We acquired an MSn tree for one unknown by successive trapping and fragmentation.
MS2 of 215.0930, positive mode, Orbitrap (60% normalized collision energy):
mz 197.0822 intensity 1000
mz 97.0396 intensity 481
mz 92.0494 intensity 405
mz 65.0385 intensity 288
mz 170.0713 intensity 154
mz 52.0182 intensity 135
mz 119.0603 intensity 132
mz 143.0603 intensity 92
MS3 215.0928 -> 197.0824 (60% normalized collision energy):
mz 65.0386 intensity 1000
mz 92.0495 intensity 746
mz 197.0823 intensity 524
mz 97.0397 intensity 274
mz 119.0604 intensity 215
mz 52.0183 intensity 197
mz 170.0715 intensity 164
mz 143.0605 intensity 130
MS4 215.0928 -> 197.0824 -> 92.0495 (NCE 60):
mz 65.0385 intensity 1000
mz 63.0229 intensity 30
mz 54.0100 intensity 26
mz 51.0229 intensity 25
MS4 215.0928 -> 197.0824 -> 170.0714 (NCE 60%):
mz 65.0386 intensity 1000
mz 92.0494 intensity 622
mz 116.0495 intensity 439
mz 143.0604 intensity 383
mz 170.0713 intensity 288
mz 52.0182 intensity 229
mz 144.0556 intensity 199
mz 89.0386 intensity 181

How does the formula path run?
C11H11N4O+ -(H2O)-> C11H9N4+ -(C5H3N3)-> C6H6N+
C11H11N4O+ -(H2O)-> C11H9N4+ -(CHN)-> C10H8N3+
1. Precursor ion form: [M+H]+
2. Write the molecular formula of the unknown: C11H10N4O
3. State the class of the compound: Benzenoids > Benzene and substituted derivatives > Anilides
4. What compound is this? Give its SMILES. Nc1ccccc1NC(=O)c1cnccn1
5. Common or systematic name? BG45
